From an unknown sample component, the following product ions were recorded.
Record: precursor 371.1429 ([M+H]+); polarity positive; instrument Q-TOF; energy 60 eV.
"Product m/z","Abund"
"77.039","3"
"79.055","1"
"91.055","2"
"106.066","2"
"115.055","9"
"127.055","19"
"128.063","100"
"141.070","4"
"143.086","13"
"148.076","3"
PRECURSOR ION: C20H23N2O3S+
FORMULA: C20H22N2O3S
SMILES: CC(=O)Nc1cc(S(=O)(=O)N2CC3CCC2c2ccccc23)ccc1C
